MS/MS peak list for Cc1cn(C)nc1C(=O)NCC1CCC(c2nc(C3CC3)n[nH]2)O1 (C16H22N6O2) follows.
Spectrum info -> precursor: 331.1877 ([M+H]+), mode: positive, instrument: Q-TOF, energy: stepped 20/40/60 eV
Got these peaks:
Small (≤ 5 %): 148.088; 162.103
Medium (5–30 %): 138.067; 174.104; 192.114; 313.177
Large (> 30 %): 123.056; 331.189
Collision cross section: 178.9
